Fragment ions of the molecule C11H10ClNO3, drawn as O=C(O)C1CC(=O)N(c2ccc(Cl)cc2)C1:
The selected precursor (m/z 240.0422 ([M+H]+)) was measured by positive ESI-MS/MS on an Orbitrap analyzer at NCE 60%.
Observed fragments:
idx	M/Z	Rel. Int.
1	56.0492	30
2	95.0489	8
3	104.0493	7
4	105.0571	15
5	112.0072	7
6	124.0755	6
7	140.0261	100
8	152.0706	49
